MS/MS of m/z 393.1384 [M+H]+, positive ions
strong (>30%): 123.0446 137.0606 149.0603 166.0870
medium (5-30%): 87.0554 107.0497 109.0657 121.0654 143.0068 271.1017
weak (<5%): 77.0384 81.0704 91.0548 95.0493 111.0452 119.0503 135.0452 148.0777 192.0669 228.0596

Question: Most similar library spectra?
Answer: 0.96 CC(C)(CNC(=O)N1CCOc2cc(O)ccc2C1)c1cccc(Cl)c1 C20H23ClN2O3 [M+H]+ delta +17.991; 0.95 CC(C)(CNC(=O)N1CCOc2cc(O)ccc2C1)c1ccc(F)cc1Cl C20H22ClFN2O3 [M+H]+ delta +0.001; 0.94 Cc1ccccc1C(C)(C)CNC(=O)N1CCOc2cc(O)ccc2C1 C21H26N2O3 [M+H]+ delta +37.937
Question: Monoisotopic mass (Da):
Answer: 392.1303
Question: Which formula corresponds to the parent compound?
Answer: C20H22ClFN2O3
Question: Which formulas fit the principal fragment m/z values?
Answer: 271.1017 C13H17ClFN2O+; 149.0603 C9H9O2+; 107.0497 C7H7O+; 87.0554 C3H7N2O+
Question: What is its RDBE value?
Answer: 10
Question: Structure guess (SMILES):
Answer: N(CC(C)(C)c1cccc(Cl)c1F)C(=O)N1CCOc2cc(O)ccc2C1
Question: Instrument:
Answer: Bruker timsTOF Pro 2
Question: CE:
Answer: 40 eV
Question: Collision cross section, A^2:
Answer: 180.9
